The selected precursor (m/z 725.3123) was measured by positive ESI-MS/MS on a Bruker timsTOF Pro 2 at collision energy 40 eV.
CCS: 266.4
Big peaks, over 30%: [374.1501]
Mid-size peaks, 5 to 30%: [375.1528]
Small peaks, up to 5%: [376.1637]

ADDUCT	[2M+Na]+
FORMULA	C17H25N3O3S
RDBE	7
